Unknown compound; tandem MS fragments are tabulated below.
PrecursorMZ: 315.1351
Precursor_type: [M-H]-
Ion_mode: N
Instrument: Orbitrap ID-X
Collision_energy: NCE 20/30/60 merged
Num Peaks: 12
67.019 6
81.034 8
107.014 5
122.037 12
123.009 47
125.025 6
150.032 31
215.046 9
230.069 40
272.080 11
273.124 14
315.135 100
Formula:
C17H20N2O4
2D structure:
O(C)c1cc(C(=O)NN=Cc2ccc(C)o2)ccc1OC(C)C
